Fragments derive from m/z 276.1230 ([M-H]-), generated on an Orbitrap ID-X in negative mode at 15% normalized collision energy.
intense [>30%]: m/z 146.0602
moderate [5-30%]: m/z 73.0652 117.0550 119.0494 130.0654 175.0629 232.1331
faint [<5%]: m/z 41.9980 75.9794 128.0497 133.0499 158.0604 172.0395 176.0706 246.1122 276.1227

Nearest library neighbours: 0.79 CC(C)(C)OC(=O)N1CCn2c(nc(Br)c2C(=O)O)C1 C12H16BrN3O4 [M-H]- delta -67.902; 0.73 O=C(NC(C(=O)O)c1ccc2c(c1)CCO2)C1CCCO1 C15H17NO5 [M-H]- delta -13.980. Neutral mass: 277.1314. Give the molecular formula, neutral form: C15H19NO4. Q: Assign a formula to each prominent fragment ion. 246.1122 C14H16NO3-; 232.1331 C14H18NO2-; 176.0706 C10H10NO2-; 175.0629 C10H9NO2-; 146.0602 C9H8NO-; 130.0654 C9H8N-; 119.0494 C8H7O-; 73.0652 C4H9O-. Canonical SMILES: CC(C)(C)OC(=O)N1CCc2ccccc2C1C(=O)O.
